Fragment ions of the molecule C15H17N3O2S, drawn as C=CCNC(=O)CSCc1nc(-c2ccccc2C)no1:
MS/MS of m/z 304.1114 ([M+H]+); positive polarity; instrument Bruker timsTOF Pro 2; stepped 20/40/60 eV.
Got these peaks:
144.0482 (100), 70.0652 (26), 172.0430 (14), 116.0514 (8), 133.0764 (7), 99.0265 (5), 87.0262 (4), 91.0544 (3), 115.0213 (2), 118.0649 (2)
CCS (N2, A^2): 170.2
